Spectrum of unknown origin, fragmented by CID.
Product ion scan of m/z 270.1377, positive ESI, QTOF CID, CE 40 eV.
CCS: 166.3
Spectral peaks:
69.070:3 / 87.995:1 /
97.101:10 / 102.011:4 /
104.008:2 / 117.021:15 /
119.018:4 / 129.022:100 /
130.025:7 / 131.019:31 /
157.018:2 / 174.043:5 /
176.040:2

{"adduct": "[M+H]+", "neutral_mass": "269.1295", "precursor_ion": "C13H21ClN3O+", "fragments": "174.043 C6H9ClN3O+; 129.022 C5H6ClN2+; 117.021 C4H6ClN2+; 97.101 C7H13+; 69.070 C5H9+", "formula": "C13H20ClN3O", "rdbe": "5", "groups": "amide, pyrazole, aryl chloride", "smiles": "Cc1c(Cl)cnn1CC(=O)NC1CCCCC1C"}
